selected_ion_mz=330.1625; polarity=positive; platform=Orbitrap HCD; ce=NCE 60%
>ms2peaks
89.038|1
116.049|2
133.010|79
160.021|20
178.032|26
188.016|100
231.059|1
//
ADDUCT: [M+H]+
FORMULA: C18H23N3OS
SMILES: CC(C)CN1CCN(C(=O)c2ccc(-c3cccs3)nc2)CC1
NAME: 1-(2-METHYLPROPYL)-4-[6-(THIOPHEN-2-YL)PYRIDINE-3-CARBONYL]PIPERAZINE
